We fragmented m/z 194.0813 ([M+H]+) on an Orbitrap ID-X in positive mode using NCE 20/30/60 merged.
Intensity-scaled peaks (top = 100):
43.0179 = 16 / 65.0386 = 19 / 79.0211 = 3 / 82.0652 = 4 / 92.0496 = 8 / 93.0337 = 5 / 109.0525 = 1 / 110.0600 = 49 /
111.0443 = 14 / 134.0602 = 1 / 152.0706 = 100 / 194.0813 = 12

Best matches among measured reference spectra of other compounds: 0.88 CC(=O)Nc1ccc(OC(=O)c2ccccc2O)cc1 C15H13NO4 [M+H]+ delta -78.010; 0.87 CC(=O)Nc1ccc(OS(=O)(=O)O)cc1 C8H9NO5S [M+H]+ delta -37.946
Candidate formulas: C10H11NO3 (+0.7 ppm), C8H13F2NS (+1.8 ppm)
Top-ranked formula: C10H11NO3
Product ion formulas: 152.0706 C8H10NO2+; 110.0600 C6H8NO+; 93.0337 C6H5O+; 92.0496 C6H6N+; 82.0652 C5H8N+; 65.0386 C5H5+; 43.0179 C2H3O+
Name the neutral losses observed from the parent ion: C2H2O (ketene) to 152.0706
Chemical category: Benzenoids / Phenol esters
SMILES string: CC(=O)Nc1ccc(OC(C)=O)cc1
Annotated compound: Diacetamate
